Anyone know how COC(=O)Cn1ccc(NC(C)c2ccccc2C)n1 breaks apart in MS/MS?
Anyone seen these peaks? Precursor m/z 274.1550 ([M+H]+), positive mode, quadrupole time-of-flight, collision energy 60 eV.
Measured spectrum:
peak_mz: 69.045, I: 4, assignment: C3H5N2+ | peak_mz: 77.039, I: 24, assignment: C6H5+ | peak_mz: 79.030, I: 7, assignment: C4H3N2+ | peak_mz: 79.054, I: 3, assignment: C6H7+ | peak_mz: 91.055, I: 100, assignment: C7H7+ | peak_mz: 93.070, I: 6, assignment: C7H9+ | peak_mz: 95.061, I: 3, assignment: C5H7N2+ | peak_mz: 96.056, I: 58, assignment: C4H6N3+ | peak_mz: 102.047, I: 2, assignment: C8H6+ | peak_mz: 103.055, I: 28, assignment: C8H7+ | peak_mz: 104.063, I: 23, assignment: C8H8+ | peak_mz: 115.055, I: 21, assignment: C9H7+ | peak_mz: 117.071, I: 41, assignment: C9H9+ | peak_mz: 119.086, I: 35, assignment: C9H11+ | peak_mz: 122.072, I: 10, assignment: C6H8N3+
CCS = 159.5
